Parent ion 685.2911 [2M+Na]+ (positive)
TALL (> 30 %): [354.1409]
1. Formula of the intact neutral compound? C15H20F3N3O2
2. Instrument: Bruker timsTOF Pro 2
3. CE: 20/40/60 eV combined
4. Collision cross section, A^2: 231.6
